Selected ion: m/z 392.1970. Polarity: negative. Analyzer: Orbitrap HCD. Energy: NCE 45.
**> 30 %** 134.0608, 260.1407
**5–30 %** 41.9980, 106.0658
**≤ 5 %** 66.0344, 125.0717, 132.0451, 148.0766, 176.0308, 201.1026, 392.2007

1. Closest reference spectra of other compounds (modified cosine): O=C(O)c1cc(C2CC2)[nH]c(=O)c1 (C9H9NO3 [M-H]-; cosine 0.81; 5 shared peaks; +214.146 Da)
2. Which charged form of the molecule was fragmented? [M-H]-
3. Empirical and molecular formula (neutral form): C23H27N3O3
4. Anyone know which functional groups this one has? amide; benzene ring; pyridine; piperidine
5. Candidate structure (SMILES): O=C(NC1CCN(C(=O)CCc2ccccc2)CC1)c1cc(C2CC2)[nH]c(=O)c1
